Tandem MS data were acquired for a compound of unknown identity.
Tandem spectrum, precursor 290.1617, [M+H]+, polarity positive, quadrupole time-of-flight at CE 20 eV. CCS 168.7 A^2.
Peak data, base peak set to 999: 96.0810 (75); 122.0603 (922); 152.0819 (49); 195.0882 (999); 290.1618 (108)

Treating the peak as [M+H]+ leaves a neutral of 290.1617 - 1.0073 = 289.1544 Da.
How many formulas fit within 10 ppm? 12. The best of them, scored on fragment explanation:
C14H19N5O2 +1.9 ppm, 100%
C12H24N3O3P -3.8 ppm, 100%
C9H20ClN9 +4.9 ppm, 100%
C14H19N5O2 and C9H20ClN9 explain the fragments about equally well. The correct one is C14H19N5O2 (+1.9 ppm, RDBE 8).
Fragment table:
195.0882 C8H11N4O2+, loss of C6H9N
152.0819 C7H10N3O+, loss of C7H10N2O
122.0603 C7H8NO+, loss of C7H12N4O
96.0810 C6H10N+, loss of C8H10N4O2
Fragment-to-structure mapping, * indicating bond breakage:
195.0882 *C(=O)NCC1CCOC1c1ncn[nH]1
152.0819 *CC1CCOC1c1ncn[nH]1
122.0603 *C(=O)c1ccc(C)n1C
96.0810 *c1ccc(C)n1C
With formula C14H19N5O2, the structure that explains the spectrum is Cc1ccc(C(=O)NCC2CCOC2c2ncn[nH]2)n1C.
